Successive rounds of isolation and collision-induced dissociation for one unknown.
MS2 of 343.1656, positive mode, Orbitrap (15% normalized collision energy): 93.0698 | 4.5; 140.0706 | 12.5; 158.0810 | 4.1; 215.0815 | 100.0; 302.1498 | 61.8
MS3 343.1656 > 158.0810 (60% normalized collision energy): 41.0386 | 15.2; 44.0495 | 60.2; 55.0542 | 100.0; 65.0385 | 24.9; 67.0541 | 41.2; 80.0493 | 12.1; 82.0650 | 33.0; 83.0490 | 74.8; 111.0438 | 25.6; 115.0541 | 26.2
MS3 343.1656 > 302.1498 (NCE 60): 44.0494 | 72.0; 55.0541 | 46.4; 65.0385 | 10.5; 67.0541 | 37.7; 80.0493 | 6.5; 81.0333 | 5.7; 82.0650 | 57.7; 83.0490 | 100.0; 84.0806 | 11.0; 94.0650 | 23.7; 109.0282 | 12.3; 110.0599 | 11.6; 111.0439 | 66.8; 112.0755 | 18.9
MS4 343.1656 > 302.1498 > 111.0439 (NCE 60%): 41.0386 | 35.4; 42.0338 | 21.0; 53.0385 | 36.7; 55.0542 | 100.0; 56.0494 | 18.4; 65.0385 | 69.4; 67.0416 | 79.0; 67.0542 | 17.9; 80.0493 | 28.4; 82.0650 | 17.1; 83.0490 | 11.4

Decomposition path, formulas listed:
C19H23N2O4+ -(C12H11NO)-> C7H12NO3+
C19H23N2O4+ -(CHN2)-> C18H22O4+ -(C12H15O2)-> C6H7O2+
- Which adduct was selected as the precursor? [M+H]+
- Candidate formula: C19H22N2O4
- 2D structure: O=C(NC1(CCO)CCOCC1)c1noc2c1CCc1ccccc1-2
